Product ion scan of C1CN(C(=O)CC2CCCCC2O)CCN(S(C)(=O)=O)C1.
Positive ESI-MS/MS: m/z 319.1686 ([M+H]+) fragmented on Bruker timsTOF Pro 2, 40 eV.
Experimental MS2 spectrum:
- Large (above 30% of base peak): 95.086 / 179.085
- Medium (5-30%): 81.071 / 99.092 / 101.108
- Small (below 5%): 67.055 / 79.055 / 93.071 / 123.080 / 126.079 / 127.087 / 177.033
Ion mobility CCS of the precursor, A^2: 167.7
